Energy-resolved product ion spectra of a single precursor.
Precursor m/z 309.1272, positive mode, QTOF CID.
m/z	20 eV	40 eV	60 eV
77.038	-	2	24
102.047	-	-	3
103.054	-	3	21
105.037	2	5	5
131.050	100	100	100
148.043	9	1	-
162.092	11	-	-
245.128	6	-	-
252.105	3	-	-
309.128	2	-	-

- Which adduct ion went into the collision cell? [M+H]+
- For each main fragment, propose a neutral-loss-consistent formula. 162.092 C10H12NO+, 131.050 C9H7O+, 103.054 C8H7+, 77.038 C6H5+
- What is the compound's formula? C15H20N2O3S
- Annotated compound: 1-[(1-benzofuran-2-yl)methyl]-3-(3-methanesulfinylpropyl)-1-methylurea
- Proposed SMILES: CN(Cc1cc2ccccc2o1)C(=O)NCCCS(C)=O
